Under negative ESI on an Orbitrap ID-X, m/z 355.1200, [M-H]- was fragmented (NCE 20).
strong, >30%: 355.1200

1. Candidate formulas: C21H16N4O2 (-0.1 ppm), C17H21FO7 (+0.4 ppm), C14H16N10S (-2.1 ppm), C10H18F6N4O3 (-2.9 ppm); 43 CHNOPSFCl formulas within 5 ppm
2. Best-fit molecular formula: C21H16N4O2
